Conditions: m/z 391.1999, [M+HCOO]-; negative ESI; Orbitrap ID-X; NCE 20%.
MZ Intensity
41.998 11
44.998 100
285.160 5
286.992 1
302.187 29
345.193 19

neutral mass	346.2005
formula	C18H26N4O3
fragments	345.193 C18H25N4O3-; 302.187 C17H24N3O2-; 285.160 C17H21N2O2-; 41.998 CNO-
smiles	NC(=O)NC(Cc1ccccc1)C(=O)NCC1CN2CCCC2CO1
